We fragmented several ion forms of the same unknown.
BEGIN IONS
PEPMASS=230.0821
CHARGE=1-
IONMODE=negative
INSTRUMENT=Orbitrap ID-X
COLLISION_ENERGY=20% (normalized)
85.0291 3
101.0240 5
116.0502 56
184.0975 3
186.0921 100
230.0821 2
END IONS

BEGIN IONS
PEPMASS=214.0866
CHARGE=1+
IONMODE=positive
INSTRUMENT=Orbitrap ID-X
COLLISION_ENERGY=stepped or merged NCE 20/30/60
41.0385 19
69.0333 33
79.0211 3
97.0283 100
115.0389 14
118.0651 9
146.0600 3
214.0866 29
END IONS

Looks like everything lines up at 231.0894 from 230.0821 as [M-H]-; 231.0899 from 214.0866 as [M+H-H2O]+ neutral.
1. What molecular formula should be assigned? C13H13NO3
2. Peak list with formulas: from the [M+H-H2O]+ precursor, 118.0651 C8H8N+; 97.0283 C5H5O2+; 69.0333 C4H5O+; 41.0385 C3H5+
3. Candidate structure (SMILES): O=C(O)C1(C(=O)N2Cc3ccccc3C2)CC1
4. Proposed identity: 1-(isoindoline-2-carbonyl)cyclopropanecarboxylic acid
